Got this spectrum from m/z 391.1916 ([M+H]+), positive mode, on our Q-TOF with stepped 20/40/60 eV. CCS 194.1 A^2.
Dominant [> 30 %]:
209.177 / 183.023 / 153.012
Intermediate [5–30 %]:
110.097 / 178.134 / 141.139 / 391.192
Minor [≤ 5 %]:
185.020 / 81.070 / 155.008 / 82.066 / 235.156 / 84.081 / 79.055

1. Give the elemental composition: C18H26N6O2S
2. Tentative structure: CN(C(=O)Nc1nc2c(s1)COCC2)C1CCN(CCn2cccn2)CC1
